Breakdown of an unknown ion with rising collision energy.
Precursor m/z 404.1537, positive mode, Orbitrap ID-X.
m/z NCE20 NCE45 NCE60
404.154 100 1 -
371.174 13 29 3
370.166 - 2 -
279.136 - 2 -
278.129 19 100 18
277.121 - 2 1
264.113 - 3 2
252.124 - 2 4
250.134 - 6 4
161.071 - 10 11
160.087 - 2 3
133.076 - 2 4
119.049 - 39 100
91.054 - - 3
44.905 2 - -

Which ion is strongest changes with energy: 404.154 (C22H22N5OS+) at the low end, 119.049 (C8H7O+) at the high end.
Identify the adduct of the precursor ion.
[M+H]+
So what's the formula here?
C22H21N5OS
Candidate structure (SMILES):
Cc1ccc(C(=O)Nc2ccc3c(c2)nc(CSc2nccc(C)n2)n3C)cc1
